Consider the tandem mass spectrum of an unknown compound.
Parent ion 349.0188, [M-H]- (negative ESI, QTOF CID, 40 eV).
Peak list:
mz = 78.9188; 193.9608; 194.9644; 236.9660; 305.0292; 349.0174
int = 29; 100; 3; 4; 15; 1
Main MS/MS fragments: 305.0292 C14H14BrN2O-; 236.9660 C9H6BrN2O-; 193.9608 C8H5BrN-; 78.9188 Br-. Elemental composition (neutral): C15H15BrN2O3. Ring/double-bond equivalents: 9. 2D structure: CC1(C(=O)O)CCN(C(=O)c2[nH]c3ccccc3c2Br)C1.
